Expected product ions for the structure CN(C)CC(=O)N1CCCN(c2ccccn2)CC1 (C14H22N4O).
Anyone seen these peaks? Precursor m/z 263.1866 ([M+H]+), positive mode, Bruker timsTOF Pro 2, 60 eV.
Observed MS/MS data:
<peaks>
78.034,100.0
84.082,12.2
92.048,13.7
94.066,34.4
95.062,15.2
104.051,11.7
105.044,10.9
107.061,91.6
119.061,19.4
121.077,48.6
132.069,20.1
147.095,51.0
</peaks>
